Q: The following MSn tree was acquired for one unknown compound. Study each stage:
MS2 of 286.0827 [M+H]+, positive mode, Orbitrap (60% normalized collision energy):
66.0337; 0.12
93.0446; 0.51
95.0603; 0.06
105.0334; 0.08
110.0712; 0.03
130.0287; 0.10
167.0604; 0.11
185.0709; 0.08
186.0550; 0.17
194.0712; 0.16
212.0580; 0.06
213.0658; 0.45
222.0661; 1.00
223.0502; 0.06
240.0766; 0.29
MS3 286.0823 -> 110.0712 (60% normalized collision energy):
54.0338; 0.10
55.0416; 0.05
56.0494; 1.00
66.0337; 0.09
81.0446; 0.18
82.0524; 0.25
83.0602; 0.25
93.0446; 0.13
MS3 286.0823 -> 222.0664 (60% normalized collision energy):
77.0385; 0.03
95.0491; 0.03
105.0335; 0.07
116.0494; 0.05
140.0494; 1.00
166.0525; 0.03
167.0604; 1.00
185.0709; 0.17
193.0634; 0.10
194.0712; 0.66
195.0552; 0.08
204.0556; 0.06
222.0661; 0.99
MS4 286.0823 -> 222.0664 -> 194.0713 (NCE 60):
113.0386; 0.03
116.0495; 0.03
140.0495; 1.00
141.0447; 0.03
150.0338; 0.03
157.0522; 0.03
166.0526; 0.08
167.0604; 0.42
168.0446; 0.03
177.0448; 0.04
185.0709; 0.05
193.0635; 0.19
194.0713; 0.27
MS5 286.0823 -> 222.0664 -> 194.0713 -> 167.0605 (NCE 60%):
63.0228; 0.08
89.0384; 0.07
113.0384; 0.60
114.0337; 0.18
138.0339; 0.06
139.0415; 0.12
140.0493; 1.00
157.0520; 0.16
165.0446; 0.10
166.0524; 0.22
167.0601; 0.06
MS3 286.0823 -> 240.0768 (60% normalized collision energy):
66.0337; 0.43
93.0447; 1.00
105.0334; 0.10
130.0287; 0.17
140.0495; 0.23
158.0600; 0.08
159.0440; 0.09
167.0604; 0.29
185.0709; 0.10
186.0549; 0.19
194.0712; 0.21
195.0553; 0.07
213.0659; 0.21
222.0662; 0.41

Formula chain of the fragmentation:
C14H12N3O4+ -(C9H4O4)-> C5H8N3+
C14H12N3O4+ -(CH4O3)-> C13H8N3O+ -(CO)-> C12H8N3+ -(CHN)-> C11H7N2+
C14H12N3O4+ -(CH2O2)-> C13H10N3O2+
Assigned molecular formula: C14H11N3O4
Best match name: phathalic-anhydride L-histidine
Assigned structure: O=C(O)C(Cc1cnc[nH]1)N1C(=O)c2ccccc2C1=O
